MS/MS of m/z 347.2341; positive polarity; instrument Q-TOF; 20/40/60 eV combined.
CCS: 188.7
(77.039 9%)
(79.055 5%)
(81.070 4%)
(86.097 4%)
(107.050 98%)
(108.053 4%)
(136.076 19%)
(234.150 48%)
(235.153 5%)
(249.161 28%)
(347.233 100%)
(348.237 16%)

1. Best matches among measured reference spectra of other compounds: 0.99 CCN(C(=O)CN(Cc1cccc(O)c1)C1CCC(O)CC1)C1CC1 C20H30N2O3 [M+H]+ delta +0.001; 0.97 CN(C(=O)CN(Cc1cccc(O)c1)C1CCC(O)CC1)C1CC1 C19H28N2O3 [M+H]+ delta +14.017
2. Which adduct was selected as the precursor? [M+H]+
3. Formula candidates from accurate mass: C17H31FN2O4 (+0.1 ppm), C20H30N2O3 (+3.4 ppm), C13H27FN8O2 (+7.9 ppm); 19 CHNOPSFCl formulas within 10 ppm
4. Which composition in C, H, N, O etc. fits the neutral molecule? C20H30N2O3
5. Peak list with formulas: 249.161 C14H21N2O2+; 234.150 C14H20NO2+; 136.076 C8H10NO+; 107.050 C7H7O+; 86.097 C5H12N+; 81.070 C6H9+; 79.055 C6H7+; 77.039 C6H5+
6. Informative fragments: 77.039 = phenyl
7. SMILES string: c1cc(O)cc(CN(CC(=O)N(C)CC2CC2)C2CCC(O)CC2)c1
8. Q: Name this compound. N-(cyclopropylmethyl)-2-[(4-hydroxycyclohexyl)[(3-hydroxyphenyl)methyl]amino]-N-methylacetamide
